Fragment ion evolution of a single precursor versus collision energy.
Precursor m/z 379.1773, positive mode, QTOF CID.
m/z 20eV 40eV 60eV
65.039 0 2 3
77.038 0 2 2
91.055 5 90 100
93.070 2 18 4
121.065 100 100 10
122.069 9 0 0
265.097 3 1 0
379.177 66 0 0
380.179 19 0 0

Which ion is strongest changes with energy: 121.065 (C8H9O+) at the low end, 91.055 (C7H7+) at the high end.
{"adduct": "[M+H]+", "formula": "C21H22N4O3", "smiles": "NC(=O)C1(C)CN(C(=O)c2ccc3c(c2)ncn3Cc2ccccc2OC)C1", "name": "1-{1-[(2-methoxyphenyl)methyl]-1H-1,3-benzodiazole-5-carbonyl}-3-methylazetidine-3-carboxamide"}
